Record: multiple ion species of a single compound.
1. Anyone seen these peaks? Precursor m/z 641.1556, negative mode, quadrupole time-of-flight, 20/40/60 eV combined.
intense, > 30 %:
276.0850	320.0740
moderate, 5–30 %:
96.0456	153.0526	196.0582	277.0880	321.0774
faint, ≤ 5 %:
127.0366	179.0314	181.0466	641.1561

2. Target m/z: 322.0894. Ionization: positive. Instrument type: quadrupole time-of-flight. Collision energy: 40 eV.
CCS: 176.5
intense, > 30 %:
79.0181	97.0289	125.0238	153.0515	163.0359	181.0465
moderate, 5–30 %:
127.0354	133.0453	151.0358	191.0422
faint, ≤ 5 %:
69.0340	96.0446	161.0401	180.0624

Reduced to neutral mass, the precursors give 321.0814 from 641.1556 as [2M-H]-, 321.0821 from 322.0894 as [M+H]+.
Question: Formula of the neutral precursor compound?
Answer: C16H13F2NO4
Question: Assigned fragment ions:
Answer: from the [M+H]+ precursor, 181.0465 C10H7F2O+, 163.0359 C10H5F2+, 153.0515 C9H7F2+, 125.0238 C6H5O3+, 97.0289 C5H5O2+
Question: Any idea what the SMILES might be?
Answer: O=C(O)c1ccc(CNC(=O)C2CC2c2ccc(F)c(F)c2)o1
Question: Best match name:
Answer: 5-({[2-(3,4-difluorophenyl)cyclopropyl]formamido}methyl)furan-2-carboxylic acid
